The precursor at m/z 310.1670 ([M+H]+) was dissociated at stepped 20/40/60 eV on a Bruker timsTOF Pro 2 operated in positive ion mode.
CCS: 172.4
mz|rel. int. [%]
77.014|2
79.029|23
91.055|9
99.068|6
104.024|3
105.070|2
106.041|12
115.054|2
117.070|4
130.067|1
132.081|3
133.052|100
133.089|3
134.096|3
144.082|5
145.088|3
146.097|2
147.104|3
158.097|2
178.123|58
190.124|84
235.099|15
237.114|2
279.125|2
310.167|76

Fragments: 235.099 C14H11N4+, 190.124 C12H16NO+, 178.123 C11H16NO+, 144.082 C10H10N+, 133.052 C6H5N4+, 106.041 C5H4N3+, 91.055 C7H7+, 79.029 C4H3N2+
Formula: C17H19N5O
Rdbe: 11
Groups: tertiary amine, aniline nitrogen, nitrile, benzene ring, morpholine
Smiles: CN1CCOC(CNc2nccnc2C#N)C1c1ccccc1
Name: 3-({[(2S,3S)-4-methyl-3-phenylmorpholin-2-yl]methyl}amino)pyrazine-2-carbonitrile
